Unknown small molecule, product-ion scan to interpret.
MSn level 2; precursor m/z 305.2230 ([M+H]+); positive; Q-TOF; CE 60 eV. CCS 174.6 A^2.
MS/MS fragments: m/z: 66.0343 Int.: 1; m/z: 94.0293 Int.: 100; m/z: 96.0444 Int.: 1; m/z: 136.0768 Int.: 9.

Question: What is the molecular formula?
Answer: C18H28N2O2
Question: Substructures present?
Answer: amide; alcohol; pyrrolidine
Question: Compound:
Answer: 2-{1-[1-(propan-2-yl)-1H-pyrrole-2-carbonyl]pyrrolidin-2-yl}cyclohexan-1-ol
Question: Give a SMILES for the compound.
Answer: c1ccn(C(C)C)c1C(=O)N1CCCC1C1CCCCC1O
